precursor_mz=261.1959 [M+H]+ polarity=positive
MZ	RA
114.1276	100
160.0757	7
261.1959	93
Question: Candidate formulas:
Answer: C16H24N2O (-0.9 ppm)
Question: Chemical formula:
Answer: C16H24N2O
Question: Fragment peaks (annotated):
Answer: 160.0757 C10H10NO+, 114.1276 C7H16N+
Question: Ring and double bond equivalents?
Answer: 6
Question: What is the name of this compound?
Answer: ropinirole
Question: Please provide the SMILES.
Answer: N(CCC)(CCC)CCc1cccc2c1CC(=O)N2
Question: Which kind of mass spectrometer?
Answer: Orbitrap ID-X
Question: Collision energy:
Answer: NCE 20
